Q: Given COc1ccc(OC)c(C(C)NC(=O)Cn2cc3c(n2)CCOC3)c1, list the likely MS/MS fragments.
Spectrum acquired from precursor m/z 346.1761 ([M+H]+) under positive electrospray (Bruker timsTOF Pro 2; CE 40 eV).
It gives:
79.0554	30
103.0553	44
105.0709	155
120.0578	34
135.0448	110
135.0812	86
150.0684	999
165.0919	709
Ion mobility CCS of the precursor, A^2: 191.7
